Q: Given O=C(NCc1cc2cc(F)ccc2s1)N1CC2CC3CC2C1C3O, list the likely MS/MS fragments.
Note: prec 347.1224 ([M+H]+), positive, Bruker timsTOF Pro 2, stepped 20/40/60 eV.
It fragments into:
over 30%:
122.0969 [C8H12N+] 165.0173 [C9H6FS+] 166.0868 [C9H12NO2+] 347.1228 [C18H20FN2O2S+]
5 to 30%:
68.0504 93.0703 [C7H9+] 195.1133 [C10H15N2O2+] 329.1123 [C18H18FN2OS+]
Collision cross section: 181.9
